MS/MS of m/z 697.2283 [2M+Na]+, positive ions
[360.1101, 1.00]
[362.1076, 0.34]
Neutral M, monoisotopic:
337.1193
Chemical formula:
C16H20ClN3O3
Instrument:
Bruker timsTOF Pro 2
Which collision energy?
20 eV
CCS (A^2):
246.8
